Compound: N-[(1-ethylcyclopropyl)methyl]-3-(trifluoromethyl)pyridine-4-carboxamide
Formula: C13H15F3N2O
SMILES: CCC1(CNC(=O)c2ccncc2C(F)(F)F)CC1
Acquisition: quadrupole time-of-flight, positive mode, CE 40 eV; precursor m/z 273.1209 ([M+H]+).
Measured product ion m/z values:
128.0309;7% C6H4F2N+
143.0417;6% C6H5F2N2+
146.0219;3% C6H3F3N+
147.0297;8% C6H4F3N+
148.0376;100% C6H5F3N+
163.0485;6% C6H6F3N2+
174.0165;2% C7H3F3NO+
191.0434;42% C7H6F3N2O+
CCS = 162.9
